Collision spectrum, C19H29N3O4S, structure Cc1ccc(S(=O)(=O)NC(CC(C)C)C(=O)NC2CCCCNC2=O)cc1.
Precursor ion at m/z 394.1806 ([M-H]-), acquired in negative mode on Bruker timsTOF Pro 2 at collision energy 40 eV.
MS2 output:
91.0549	3	C7H7-
106.0656	7	C7H8N-
127.0873	5	C6H11N2O-
155.0170	68	C7H7O2S-
170.0280	100	C7H8NO2S-
238.0909	27	C12H16NO2S-
394.1804	28	C19H28N3O4S-
